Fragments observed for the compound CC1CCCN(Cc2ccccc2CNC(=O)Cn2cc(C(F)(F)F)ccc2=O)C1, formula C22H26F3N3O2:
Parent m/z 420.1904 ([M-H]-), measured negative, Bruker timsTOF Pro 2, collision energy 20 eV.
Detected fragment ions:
LARGE (over 30%) | 176.0327, 420.1898
MEDIUM (5 to 30%) | 110.0407, 156.0271
SMALL (up to 5%) | 162.0160
CCS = 199.4
